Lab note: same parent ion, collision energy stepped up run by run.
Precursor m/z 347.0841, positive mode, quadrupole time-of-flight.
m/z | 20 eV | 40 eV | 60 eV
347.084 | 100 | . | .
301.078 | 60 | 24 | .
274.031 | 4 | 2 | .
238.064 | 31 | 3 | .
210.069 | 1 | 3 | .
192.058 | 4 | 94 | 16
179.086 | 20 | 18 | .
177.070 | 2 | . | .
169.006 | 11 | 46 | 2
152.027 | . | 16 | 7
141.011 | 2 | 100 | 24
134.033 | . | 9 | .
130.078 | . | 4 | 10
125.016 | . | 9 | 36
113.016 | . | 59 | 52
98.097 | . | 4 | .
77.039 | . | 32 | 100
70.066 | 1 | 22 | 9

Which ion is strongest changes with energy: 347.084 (C14H20ClN2O4S+) at the low end, 77.039 (C6H5+) at the high end.
- How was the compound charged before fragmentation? [M+H]+
- Propose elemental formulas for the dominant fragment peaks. 301.078 C13H18ClN2O2S+, 238.064 C12H13ClNO2+, 192.058 C11H11ClN+, 169.006 C6H5N2O2S+, 152.027 C8H7ClN+, 141.011 C5H5N2OS+, 125.016 C7H6Cl+, 113.016 C4H5N2S+
- Suggest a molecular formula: C14H19ClN2O4S
- Candidate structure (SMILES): CCNS(=O)(=O)C1CCN(C(C(=O)O)c2cccc(Cl)c2)C1
